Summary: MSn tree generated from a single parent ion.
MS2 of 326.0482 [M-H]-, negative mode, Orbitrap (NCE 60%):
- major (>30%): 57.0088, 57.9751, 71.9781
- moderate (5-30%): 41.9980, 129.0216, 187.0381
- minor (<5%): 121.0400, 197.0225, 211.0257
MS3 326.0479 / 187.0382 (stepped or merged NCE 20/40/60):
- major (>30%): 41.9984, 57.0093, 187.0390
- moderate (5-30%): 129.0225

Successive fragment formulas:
C12H13ClN5O2S-, minus C6H5NOS gives C6H8ClN4O-
formula: C12H14ClN5O2S
smiles: c1ccc(CNC(=S)NNC(=O)c2nn(C)c(C)c2Cl)o1
